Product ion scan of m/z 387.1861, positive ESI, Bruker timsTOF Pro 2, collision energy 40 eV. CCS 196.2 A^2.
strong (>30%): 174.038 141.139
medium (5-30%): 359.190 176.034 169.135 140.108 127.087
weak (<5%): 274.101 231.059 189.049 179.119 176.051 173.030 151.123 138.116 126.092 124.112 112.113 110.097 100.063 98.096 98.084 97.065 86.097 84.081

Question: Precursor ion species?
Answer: [M+H]+
Question: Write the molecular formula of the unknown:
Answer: C20H26N4O2S
Question: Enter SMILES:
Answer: CCCC1(C)C(=O)NCCN1CC(=O)NC(c1ccccc1)c1nccs1
